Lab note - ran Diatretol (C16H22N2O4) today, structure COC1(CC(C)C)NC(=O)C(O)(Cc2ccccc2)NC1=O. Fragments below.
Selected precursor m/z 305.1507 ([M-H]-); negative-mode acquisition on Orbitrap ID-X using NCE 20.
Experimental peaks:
230.118/100 <C14H16NO2->;
273.123/40 <C15H17N2O3->;
182.069/35 <C8H10N2O3->;
237.149/13;
137.072/13 <C7H9N2O->;
229.134/9 <C14H17N2O->;
255.113/7 <C15H15N2O2->;
41.998/5 <CNO->;
155.082/5 <C7H11N2O2->;
202.123/4 <C13H16NO->;
154.074/3 <C7H10N2O2->;
127.087/2 <C6H11N2O->
